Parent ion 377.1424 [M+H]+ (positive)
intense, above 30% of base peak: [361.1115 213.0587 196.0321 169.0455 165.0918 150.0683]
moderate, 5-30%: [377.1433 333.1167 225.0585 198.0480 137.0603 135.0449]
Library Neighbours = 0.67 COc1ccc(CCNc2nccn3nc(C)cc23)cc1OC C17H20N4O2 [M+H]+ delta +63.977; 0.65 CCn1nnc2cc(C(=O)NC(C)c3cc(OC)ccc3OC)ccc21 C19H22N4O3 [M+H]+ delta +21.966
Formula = C18H18F2N4O3
Fragments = 361.1115 C17H15F2N4O3+, 333.1167 C16H15F2N4O2+, 213.0587 C8H7F2N4O+, 198.0480 C8H6F2N3O+, 196.0321 C8H4F2N3O+
Smiles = COc1ccc(CCNC(=O)c2ccc3nnc(C(F)F)n3c2)cc1OC
Name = 3-(difluoromethyl)-N-[2-(3,4-dimethoxyphenyl)ethyl]-[1,2,4]triazolo[4,3-a]pyridine-6-carboxamide
Instrument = Bruker timsTOF Pro 2
Collision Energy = 40 eV
Ccs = 178.6
